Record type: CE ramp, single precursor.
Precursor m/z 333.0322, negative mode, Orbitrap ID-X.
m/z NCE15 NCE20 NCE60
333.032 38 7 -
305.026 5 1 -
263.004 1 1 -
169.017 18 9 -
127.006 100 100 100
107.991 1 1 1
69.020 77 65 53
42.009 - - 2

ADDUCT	[M-H]-
FRAGMENTS	69.020 CHN4-
FORMULA	C13H11ClN6OS
SMILES	O=C(CC(c1ccsc1)n1cnnn1)Nc1ccc(Cl)cn1
